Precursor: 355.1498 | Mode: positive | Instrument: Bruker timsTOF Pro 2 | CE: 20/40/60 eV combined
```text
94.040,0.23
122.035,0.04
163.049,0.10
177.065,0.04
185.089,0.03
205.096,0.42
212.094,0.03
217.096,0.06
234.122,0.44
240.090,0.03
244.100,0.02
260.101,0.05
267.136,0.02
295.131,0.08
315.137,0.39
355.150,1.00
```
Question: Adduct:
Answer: [M+H]+
Question: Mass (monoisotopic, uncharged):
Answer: 354.1416
Question: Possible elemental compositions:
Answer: C15H17F3N6O (+2.6 ppm), C28H18 (+4.7 ppm), C10H20F2N8O2S (+7.7 ppm), C15H23N4O4P (-8.9 ppm), C8H22F3N6O4P (+9.3 ppm); 73 CHNOPSFCl formulas within 10 ppm
Question: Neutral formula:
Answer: C15H17F3N6O
Question: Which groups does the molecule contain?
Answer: amide, piperidine, imidazole, trifluoromethyl
Question: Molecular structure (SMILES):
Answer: Cn1cc(C(F)(F)F)nc1C1CCCN(C(=O)c2nccnc2N)C1
